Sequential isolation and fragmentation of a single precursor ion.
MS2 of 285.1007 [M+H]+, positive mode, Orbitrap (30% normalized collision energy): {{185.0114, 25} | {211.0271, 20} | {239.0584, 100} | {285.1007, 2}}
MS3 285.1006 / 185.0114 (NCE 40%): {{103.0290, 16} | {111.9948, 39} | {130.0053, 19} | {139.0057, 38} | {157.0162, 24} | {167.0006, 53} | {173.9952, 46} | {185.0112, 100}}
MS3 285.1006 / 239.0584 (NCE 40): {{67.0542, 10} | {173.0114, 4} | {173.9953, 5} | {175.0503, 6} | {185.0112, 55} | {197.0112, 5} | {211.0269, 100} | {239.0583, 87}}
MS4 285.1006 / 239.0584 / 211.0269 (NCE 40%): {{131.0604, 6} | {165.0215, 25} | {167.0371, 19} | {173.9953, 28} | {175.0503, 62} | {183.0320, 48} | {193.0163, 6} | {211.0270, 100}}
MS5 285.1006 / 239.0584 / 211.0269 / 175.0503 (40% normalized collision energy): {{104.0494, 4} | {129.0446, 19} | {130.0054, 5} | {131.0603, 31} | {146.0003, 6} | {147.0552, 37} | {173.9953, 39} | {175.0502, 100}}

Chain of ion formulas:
C13H18ClN2O3+, minus C6H12O gives C7H6ClN2O2+
C13H18ClN2O3+, minus C2H6O gives C11H12ClN2O2+, minus C2H4 gives C9H8ClN2O2+, minus ClH gives C9H7N2O2+
Formula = C13H17ClN2O3
Smiles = CCOC1CCCN(c2ncc(C(=O)O)cc2Cl)C1
Name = 5-chloro-6-(3-ethoxypiperidin-1-yl)pyridine-3-carboxylic acid
